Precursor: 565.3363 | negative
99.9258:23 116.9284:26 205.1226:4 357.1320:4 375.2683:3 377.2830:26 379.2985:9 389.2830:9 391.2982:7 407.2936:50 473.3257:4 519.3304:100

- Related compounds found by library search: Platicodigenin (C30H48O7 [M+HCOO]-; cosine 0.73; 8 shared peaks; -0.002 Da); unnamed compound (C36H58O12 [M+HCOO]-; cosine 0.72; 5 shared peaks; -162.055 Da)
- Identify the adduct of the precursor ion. [M+HCOO]-
- Monoisotopic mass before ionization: 520.3400
- Formula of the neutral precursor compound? C30H48O7
- Fragmentation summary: 519.3304 C30H47O7-; 407.2936 C28H39O2-; 377.2830 C27H37O-
- IHD? 7
- Any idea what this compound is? Bellericagenin B
- Output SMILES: CC1(C)CCC2(C(=O)O)CCC3(C)C(=CCC4C5(C)CC(O)C(O)C(CO)(CO)C5CCC43C)C2C1O
- Reported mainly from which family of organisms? Metteniusaceae
- Which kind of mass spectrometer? Orbitrap ID-X, MSn scans merged into one pseudo-MS2
- Collision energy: merged NCE 15/20/40/60
